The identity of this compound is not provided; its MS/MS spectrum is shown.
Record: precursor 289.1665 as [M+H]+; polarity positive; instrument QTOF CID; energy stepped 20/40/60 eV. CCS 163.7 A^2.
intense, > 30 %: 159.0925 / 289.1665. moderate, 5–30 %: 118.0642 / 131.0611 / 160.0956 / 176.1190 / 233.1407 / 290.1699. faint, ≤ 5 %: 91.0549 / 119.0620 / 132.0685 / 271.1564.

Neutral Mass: 288.1586
Precursor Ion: C15H21N4O2+
Fragments: 233.1407 C12H17N4O+, 176.1190 C10H14N3+, 159.0925 C10H11N2+
Formula: C15H20N4O2
Rdbe: 8
Groups: amide, benzene ring, imidazole
Smiles: CCC(=O)NCC(=O)NCc1nc2ccccc2n1CC
